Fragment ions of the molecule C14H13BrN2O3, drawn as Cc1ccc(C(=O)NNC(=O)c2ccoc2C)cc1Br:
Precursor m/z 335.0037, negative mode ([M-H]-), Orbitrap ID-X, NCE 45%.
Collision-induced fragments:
> [41.9980,42] "CNO-"
> [78.9182,100] "Br-"
> [81.0339,8] "C5H5O-"
> [124.0398,6] "C6H6NO2-"
> [125.0237,9]
> [165.0297,13] "C7H5N2O3-"
> [226.9815,17] "C8H8BrN2O-"
> [252.9606,7] "C9H6BrN2O2-"
